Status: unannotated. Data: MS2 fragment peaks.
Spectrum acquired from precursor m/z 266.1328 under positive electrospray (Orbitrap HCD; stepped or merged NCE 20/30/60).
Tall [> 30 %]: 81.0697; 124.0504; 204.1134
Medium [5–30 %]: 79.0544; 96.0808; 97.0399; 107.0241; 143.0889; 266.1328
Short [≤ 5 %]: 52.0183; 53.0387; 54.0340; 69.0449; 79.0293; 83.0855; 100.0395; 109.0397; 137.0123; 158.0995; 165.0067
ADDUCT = [M+H]+
FORMULA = C13H19N3OS
SMILES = C1(NC(=O)c2cncnc2)CCCC(SCC)C1
